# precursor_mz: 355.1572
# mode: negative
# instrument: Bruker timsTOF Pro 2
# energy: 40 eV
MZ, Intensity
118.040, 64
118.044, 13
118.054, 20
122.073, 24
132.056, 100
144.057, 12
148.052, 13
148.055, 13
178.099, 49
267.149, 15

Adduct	[M-H]-
Formula	C19H21FN4O2
Fragments	178.099 C9H12N3O-, 148.055 C9H7FN-, 132.056 C7H6N3-, 118.054 C7H6N2-, 118.040 C6H4N3-
Groups	urea, benzene ring, pyridine, morpholine, aryl fluoride
Smiles	O=C(Nc1cccnc1N1CCOCC1)NC1CC1c1cccc(F)c1
Name	3-[(1R,2S)-2-(3-fluorophenyl)cyclopropyl]-1-[2-(morpholin-4-yl)pyridin-3-yl]urea
